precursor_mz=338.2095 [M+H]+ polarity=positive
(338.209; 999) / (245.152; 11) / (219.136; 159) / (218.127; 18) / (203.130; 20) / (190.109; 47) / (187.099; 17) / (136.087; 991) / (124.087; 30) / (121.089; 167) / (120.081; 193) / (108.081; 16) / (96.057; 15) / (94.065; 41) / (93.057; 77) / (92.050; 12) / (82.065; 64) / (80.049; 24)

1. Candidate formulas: C16H32ClNO4 (+0.7 ppm), C20H26F3N (+1.5 ppm), C18H23N7 (+2.2 ppm); 25 CHNOPSFCl formulas within 10 ppm
2. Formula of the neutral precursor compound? C18H23N7
3. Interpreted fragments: 219.136 C10H15N6+, 190.109 C9H12N5+, 136.087 C7H10N3+, 121.089 C8H11N+, 120.081 C8H10N+, 94.065 C6H8N+, 93.057 C6H7N+
4. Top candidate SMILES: Cc1cnccc1C(C)Nc1cnn(Cc2nnc3n2CCCC3)c1
5. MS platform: Bruker timsTOF Pro 2
6. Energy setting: stepped 20/40/60 eV
7. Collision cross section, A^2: 174.9
